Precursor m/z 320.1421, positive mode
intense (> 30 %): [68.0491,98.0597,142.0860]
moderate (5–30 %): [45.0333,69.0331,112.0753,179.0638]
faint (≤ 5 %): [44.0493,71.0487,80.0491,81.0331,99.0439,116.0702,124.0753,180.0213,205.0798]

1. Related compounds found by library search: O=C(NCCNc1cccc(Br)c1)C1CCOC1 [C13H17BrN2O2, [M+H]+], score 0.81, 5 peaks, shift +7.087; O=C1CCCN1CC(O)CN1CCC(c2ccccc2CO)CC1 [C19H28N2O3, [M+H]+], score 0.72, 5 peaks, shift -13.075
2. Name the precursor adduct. [M+H]+
3. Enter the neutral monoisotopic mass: 319.1354
4. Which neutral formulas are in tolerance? C13H19F2N3O4 (+1.4 ppm), C16H21N3O2S (-2.0 ppm), C11H21F4N3OS (+2.1 ppm), C9H18FN9OS (+2.9 ppm), C17H22NO3P (+3.4 ppm); 22 CHNOPSFCl formulas within 5 ppm
5. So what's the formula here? C16H21N3O2S
6. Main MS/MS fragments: 179.0638 C9H11N2S+; 142.0860 C7H12NO2+; 112.0753 C6H10NO+; 98.0597 C5H8NO+; 69.0331 C4H5O+; 68.0491 C4H6N+; 45.0333 C2H5O+; 44.0493 C2H6N+
7. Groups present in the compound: amide; thiophene; pyrazole
8. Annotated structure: Cc1nn(CCNC(=O)C2CCOC2)c(C)c1-c1cccs1
9. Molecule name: N-{2-[3,5-dimethyl-4-(thiophen-2-yl)-1H-pyrazol-1-yl]ethyl}oxolane-3-carboxamide
10. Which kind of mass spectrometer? Orbitrap ID-X
11. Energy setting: 60% (normalized)
